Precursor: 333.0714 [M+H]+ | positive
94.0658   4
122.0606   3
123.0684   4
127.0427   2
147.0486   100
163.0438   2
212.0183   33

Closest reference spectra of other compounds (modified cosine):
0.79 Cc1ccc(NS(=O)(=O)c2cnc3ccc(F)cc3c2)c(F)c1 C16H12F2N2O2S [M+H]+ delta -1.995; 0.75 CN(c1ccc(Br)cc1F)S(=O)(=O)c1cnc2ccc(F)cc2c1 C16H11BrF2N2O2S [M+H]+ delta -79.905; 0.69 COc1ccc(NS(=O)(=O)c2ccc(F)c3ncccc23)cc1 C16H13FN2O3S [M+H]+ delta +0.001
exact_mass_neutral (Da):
332.0631
Formula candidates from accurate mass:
C10H9N10O2P (-1.9 ppm), C16H13FN2O3S (+3.1 ppm), C13H17ClF4OS (+5.0 ppm); 101 CHNOPSFCl formulas within 10 ppm
What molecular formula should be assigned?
C16H13FN2O3S
Which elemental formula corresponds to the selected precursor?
C16H14FN2O3S+
Identify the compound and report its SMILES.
Cc1cccc(O)c1NS(=O)(=O)c1ccc(F)c2ncccc12
Instrument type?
Bruker timsTOF Pro 2
CE:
40 eV
